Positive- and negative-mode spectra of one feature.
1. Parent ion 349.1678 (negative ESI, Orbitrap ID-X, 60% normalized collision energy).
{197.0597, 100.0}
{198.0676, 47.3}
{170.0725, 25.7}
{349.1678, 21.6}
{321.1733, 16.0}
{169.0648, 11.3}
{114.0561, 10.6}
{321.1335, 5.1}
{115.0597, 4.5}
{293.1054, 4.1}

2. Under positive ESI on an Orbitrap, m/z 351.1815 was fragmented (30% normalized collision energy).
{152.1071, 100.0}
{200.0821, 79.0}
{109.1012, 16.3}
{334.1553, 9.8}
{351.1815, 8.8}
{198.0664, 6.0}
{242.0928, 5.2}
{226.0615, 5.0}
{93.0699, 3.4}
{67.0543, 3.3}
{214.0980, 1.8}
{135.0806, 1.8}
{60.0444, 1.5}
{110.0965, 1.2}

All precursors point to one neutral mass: 350.1751 from 349.1678 as [M-H]-; 350.1742 from 351.1815 as [M+H]+.
What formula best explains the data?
C20H22N4O2
Main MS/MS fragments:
from the [M+H]+ precursor, 334.1553 C20H20N3O2+, 200.0821 C11H10N3O+, 198.0664 C11H8N3O+, 152.1071 C9H14NO+, 109.1012 C8H13+
Output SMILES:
O=C(CC1CC2CCC(C1)N2)Nc1ccc2nc(-c3ccco3)[nH]c2c1
